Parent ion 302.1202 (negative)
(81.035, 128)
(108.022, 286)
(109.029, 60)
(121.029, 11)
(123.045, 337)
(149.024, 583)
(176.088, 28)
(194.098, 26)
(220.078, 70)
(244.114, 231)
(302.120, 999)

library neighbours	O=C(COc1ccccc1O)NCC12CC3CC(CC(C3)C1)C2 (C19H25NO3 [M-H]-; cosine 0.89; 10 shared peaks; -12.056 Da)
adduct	[M-H]-
neutral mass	303.1271
candidate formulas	C10H24ClFN3O2P (-1.3 ppm), C17H18FNO3 (+1.3 ppm), C11H19FN5O2P (+4.7 ppm), C12H18F5NO2 (+5.6 ppm), C12H21N3O4S (+7.3 ppm); 35 CHNOPSFCl formulas within 10 ppm
formula	C17H18FNO3
fragments	149.024 C8H5O3-; 123.045 C7H7O2-; 108.022 C6H4O2-
rdbe	9
groups	amide, phenol, benzene ring, aryl fluoride
name	N-[3-(3-fluorophenyl)propyl]-2-(2-hydroxyphenoxy)acetamide
smiles	O=C(COc1ccccc1O)NCCCc1cccc(F)c1
instrument	Bruker timsTOF Pro 2
collision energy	20 eV
ccs	170.6
